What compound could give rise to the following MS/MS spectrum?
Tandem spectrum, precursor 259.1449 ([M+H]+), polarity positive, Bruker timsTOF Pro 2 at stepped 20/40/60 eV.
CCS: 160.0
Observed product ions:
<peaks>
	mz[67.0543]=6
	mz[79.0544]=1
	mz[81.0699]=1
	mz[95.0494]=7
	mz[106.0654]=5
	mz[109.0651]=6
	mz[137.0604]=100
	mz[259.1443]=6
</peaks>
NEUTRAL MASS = 258.1368
PRECURSOR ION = C15H19N2O2+
FRAGMENTS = 137.0604 C8H9O2+; 109.0651 C7H9O+; 95.0494 C6H7O+
FORMULA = C15H18N2O2
RDBE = 8
GROUPS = amide, pyridine, furan
SMILES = Cc1oc(C)c(C(=O)NC(C)c2ccccn2)c1C
